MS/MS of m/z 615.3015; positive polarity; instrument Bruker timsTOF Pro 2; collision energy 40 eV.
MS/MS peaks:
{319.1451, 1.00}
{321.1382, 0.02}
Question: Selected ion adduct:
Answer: [2M+Na]+
Question: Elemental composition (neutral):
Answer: C15H24N2O2S
